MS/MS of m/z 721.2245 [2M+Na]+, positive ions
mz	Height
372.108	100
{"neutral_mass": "349.1175", "formula": "C18H15N5O3", "fragments": "372.108 C18H15N5NaO3+", "rdbe": "14", "instrument": "Bruker timsTOF Pro 2", "collision_energy": "20 eV", "ccs": "285.1"}
